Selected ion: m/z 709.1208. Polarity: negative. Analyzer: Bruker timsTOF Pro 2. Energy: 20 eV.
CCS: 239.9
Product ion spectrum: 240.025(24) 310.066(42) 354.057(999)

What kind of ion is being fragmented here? [2M-H]-
Q: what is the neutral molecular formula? C14H14FN3O5S
Structure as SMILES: O=C(O)c1cc(NS(=O)(=O)c2cnn(C3CCOC3)c2)ccc1F
